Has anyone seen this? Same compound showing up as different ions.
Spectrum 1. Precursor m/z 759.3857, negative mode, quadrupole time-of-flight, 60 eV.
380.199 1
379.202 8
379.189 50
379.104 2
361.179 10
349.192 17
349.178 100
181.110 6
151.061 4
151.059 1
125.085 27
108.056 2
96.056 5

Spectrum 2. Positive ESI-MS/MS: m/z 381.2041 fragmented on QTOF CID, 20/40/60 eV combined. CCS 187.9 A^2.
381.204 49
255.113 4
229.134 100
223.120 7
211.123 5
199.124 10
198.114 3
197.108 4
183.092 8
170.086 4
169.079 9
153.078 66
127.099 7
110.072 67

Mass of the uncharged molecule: 380.1965 from 759.3857 as [2M-H]-; 380.1968 from 381.2041 as [M+H]+.
{"formula": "C20H24N6O2", "fragments": "from the [2M-H]- precursor, 379.189 C20H23N6O2-; 361.179 C20H21N6O-; 349.178 C19H21N6O-; 181.110 C8H13N4O-; 125.085 C5H9N4-", "smiles": "Cc1nc(CCNC(=O)C2CCOC2c2ccnn2-c2ccccc2C)n[nH]1"}
